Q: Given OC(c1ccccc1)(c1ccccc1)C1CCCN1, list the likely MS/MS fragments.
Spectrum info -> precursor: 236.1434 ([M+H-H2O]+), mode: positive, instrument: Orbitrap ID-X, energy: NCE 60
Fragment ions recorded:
91.0538 27 C7H7+
103.0543 4 C8H7+
115.0539 13 C9H7+
116.0490 8 C8H6N+
117.0568 26 C8H7N+
130.0646 100 C9H8N+
152.0614 7
158.0960 15 C11H12N+
159.1041 5 C11H13N+
165.0696 11 C13H9+
167.0851 26 C13H11+
178.0773 14 C14H10+
179.0851 19 C14H11+
191.0851 7 C15H11+
206.0962 11 C15H12N+
208.1118 7 C15H14N+
